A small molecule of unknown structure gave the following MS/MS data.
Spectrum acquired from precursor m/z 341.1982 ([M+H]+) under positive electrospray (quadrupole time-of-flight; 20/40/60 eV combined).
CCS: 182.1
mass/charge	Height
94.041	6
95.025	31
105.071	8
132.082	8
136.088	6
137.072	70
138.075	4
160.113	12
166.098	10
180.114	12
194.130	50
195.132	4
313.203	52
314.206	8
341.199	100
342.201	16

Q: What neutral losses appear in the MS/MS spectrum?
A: CO (carbon monoxide) to 313.203
Q: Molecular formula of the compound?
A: C19H24N4O2
Q: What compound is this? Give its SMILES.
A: CC(C)n1cnc(C(=O)N2CCCNC(=O)C2Cc2ccccc2)c1
